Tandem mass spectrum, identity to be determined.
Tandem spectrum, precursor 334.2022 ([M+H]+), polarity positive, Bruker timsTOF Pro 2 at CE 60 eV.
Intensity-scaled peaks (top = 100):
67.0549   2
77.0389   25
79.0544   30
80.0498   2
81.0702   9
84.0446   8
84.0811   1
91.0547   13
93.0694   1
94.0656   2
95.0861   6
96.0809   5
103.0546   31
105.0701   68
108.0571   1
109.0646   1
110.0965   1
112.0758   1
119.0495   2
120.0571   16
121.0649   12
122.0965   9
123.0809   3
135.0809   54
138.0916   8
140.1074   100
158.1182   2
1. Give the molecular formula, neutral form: C19H27NO4
2. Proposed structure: COc1cccc(C(C)CC(=O)N2CCCCC2CCC(=O)O)c1
